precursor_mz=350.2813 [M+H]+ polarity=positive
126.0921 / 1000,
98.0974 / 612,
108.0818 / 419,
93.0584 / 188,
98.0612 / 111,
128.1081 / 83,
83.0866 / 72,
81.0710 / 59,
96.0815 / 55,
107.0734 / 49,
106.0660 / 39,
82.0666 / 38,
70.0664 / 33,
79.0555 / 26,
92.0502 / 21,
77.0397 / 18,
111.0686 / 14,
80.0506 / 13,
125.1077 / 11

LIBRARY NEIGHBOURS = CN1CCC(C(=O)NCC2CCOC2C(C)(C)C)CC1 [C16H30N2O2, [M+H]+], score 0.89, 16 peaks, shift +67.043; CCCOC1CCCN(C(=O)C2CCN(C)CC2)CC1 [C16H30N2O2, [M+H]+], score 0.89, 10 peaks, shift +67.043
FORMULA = C20H35N3O2
RDBE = 5
SMILES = CN1CCC(C(=O)NC2CCCCC2NC(=O)C2CCCCC2)CC1
INSTRUMENT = Bruker timsTOF Pro 2
COLLISION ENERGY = 60 eV
CCS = 195.0
